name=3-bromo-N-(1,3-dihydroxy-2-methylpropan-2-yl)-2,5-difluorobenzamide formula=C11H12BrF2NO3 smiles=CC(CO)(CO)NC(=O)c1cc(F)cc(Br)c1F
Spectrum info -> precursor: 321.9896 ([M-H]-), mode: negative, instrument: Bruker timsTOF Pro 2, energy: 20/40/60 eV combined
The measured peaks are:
321.989 51 C11H11BrF2NO3-
271.972 71 C10H8BrFNO2-
190.931 34 C6H2BrF2-
130.052 14 C5H8NO3-
100.041 69 C4H6NO2-
78.919 100 Br-
CCS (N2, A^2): 158.5
